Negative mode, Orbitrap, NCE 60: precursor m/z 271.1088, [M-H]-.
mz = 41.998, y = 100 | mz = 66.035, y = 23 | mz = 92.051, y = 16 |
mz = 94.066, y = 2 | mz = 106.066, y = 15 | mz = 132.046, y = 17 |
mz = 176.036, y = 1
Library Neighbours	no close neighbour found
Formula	C15H16N2O3
Smiles	Cc1ccc(C(=O)O)cc1NC(=O)C1(C#N)CCCC1
